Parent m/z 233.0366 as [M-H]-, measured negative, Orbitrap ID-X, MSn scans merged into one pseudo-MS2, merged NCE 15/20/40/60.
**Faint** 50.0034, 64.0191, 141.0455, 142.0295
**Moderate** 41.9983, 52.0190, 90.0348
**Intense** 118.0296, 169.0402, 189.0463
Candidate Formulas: C8H12Cl2N4 (-0.1 ppm), C11H7FN2O3 (-0.8 ppm), C5H13Cl2FN4O (-5.0 ppm); 12 CHNOPSFCl formulas within 5 ppm
Formula: C11H7FN2O3
Precursor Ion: C11H6FN2O3-
Fragments: 189.0463 C10H6FN2O-; 169.0402 C10H5N2O-; 41.9983 CNO-
Smiles: O=C(O)c1ccc(=O)n(-c2ccccc2F)n1
Name: 1-(2-FLUOROPHENYL)-6-OXO-1,6-DIHYDROPYRIDAZINE-3-CARBOXYLIC ACID
